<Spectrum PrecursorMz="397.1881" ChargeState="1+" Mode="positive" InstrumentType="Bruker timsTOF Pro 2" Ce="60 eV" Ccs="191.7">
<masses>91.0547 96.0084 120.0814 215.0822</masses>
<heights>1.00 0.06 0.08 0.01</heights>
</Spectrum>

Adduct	[M+H]+
Neutral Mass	396.1798
Precursor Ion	C21H25N4O4+
Fragments	120.0814 C8H10N+, 96.0084 C4H2NO2+, 91.0547 C7H7+
Diagnostic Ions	91.0547 = benzyl/tropylium
Formula	C21H24N4O4
Rdbe	12
Groups	amide, benzene ring, piperazine, pyrimidine
Smiles	O=C(Cn1c(=O)ccn(Cc2ccccc2)c1=O)N1CCN(C(=O)C2CC2)CC1
